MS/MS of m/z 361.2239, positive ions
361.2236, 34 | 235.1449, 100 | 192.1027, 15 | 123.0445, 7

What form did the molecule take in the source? [M+H]+. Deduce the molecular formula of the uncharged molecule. C19H28N4O3. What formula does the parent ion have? C19H29N4O3+. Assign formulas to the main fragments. 235.1449 C13H19N2O2+; 192.1027 C11H14NO2+; 123.0445 C7H7O2+. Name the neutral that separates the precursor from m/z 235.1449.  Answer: C6H10N2O. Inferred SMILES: CC(C)(C)c1noc(CN2CCC(NC(=O)c3cc(C)oc3C)CC2)n1. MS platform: Bruker timsTOF Pro 2. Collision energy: 20 eV. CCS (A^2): 195.4.
